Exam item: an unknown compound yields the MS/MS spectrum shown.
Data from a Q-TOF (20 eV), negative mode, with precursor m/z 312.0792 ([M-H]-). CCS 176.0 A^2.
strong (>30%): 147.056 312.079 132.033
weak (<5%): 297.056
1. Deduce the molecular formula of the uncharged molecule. C16H12FN3O3
2. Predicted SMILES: COc1ccc(NC(=O)c2cc(-c3cccc(F)c3)no2)cn1
